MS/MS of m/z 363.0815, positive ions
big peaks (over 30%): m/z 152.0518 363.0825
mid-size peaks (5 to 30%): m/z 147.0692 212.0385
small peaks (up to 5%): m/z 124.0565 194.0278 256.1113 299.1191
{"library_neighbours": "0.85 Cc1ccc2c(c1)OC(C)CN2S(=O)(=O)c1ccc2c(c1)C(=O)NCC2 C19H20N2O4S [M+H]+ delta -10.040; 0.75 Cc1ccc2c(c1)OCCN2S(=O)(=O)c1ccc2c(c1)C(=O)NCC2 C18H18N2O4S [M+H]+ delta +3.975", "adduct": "[M+H]+", "formula": "C17H15FN2O4S", "precursor_ion": "C17H16FN2O4S+", "smiles": "O=C1NCCc2ccc(S(=O)(=O)N3CCOc4cc(F)ccc43)cc21", "instrument": "Bruker timsTOF Pro 2", "collision_energy": "20 eV", "ccs": "173.2"}
